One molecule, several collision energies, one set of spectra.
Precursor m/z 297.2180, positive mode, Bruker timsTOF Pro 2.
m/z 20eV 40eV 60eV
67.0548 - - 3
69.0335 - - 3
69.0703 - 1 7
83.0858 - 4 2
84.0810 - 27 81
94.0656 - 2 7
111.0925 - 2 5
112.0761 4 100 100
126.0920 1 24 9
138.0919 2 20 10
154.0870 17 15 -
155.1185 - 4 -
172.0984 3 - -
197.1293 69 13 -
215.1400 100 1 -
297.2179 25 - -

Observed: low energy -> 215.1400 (C10H19N2O3+) base peak; high energy -> 112.0761 (C6H10NO+) base peak.
Q: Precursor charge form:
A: [M+H]+
Q: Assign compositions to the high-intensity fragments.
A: 215.1400 C10H19N2O3+; 197.1293 C10H17N2O2+; 154.0870 C8H12NO2+; 138.0919 C8H12NO+; 126.0920 C7H12NO+; 112.0761 C6H10NO+; 84.0810 C5H10N+
Q: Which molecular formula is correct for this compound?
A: C16H28N2O3
Q: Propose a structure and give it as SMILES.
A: C1CCC(C(=O)NCCOC2CCCCC2)CN1C(C)=O
